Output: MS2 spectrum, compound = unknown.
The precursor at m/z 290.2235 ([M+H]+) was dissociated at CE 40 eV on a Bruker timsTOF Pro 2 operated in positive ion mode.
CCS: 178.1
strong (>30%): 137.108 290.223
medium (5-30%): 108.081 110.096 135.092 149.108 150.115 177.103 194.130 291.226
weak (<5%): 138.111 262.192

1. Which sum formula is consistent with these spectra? C17H27N3O
2. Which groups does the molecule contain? amide; imidazole
3. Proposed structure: Cc1nc2c(n1CC(=O)NCC1CCCCC1)CCCC2
